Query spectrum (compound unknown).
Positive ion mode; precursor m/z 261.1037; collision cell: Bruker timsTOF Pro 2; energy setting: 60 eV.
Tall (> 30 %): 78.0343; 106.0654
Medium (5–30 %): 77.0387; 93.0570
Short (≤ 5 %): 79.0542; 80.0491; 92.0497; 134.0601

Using [M+H]+, the arithmetic 261.1037 - 1.0073 gives 260.0964 Da for M.
Note: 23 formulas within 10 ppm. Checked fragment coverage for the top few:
C14H13FN2O2 +1.2 ppm, 100%
C7H13FN8S -1.4 ppm, 100%
C17H12N2O +5.6 ppm, 100%
Coverage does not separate C14H13FN2O2 from C17H12N2O; the formula is C14H13FN2O2 (+1.2 ppm, RDBE 9).
Fragment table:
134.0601 C8H8NO+, loss of C6H6FNO
106.0654 C7H8N+, loss of C7H6FNO2
93.0570 C6H7N+, loss of C8H7FNO2
78.0343 C5H4N+, loss of C9H10FNO2
77.0387 C6H5+, loss of C8H9FN2O2; phenyl
The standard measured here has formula C14H13FN2O2 and structure c1cccc(CCC(=O)Nc2cc(F)ccc2O)n1.
